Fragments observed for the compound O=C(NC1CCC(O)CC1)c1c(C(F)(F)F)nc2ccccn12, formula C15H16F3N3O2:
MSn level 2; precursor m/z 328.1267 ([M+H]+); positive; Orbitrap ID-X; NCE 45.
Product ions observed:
DOMINANT (> 30 %) | 167.0414 [C8H5F2N2+]; 187.0477 [C8H6F3N2+]
INTERMEDIATE (5–30 %) | 185.0520; 230.0536 [C9H7F3N3O+]
MINOR (≤ 5 %) | 170.0349 [C9H4N3O+]; 190.0411 [C9H5FN3O+]; 328.1269 [C15H17F3N3O2+]
